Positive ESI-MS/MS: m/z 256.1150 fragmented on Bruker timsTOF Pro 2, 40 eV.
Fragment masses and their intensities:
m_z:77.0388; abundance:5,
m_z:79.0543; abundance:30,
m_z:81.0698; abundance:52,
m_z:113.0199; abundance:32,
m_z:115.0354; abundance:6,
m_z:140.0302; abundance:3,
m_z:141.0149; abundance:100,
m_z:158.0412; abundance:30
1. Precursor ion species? [M+H]+
2. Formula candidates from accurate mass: C8H21N3O2S2 (+0.8 ppm), C16H17NS (-1.8 ppm), C13H15F2NO2 (+2.5 ppm); 15 CHNOPSFCl formulas within 10 ppm
3. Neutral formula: C13H15F2NO2
4. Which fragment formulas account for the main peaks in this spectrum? 158.0412 C7H6F2NO+; 141.0149 C7H3F2O+; 113.0199 C6H3F2+; 81.0698 C6H9+; 79.0543 C6H7+
5. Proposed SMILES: O=C(NC1CCC(O)CC1)c1cc(F)cc(F)c1
